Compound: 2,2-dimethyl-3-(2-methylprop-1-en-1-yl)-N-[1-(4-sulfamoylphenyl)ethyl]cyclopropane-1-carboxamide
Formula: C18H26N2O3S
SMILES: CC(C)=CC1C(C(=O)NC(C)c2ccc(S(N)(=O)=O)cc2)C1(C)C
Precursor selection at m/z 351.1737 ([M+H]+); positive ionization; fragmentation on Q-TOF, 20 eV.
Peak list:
112.0768,5 C6H10NO+
120.0815,5 C8H10N+
123.1176,5 C9H15+
125.1337,4 C9H17+
151.1128,2 C10H15O+
168.1390,20 C10H18NO+
184.0433,100 C8H10NO2S+
283.1117,4 C13H19N2O3S+
295.1117,2 C14H19N2O3S+
351.1748,26 C18H27N2O3S+
CCS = 196.1
